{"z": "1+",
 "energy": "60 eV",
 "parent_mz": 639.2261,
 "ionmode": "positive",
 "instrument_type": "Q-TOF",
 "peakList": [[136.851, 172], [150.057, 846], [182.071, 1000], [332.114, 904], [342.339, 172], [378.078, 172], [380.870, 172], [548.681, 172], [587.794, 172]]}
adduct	[2M+Na]+
formula	C15H20N2O3S
fragments	150.057 C5H12NO2S+
smiles	O=S(C)(=O)C1CCN(C(=O)NCC2Cc3ccccc32)C1
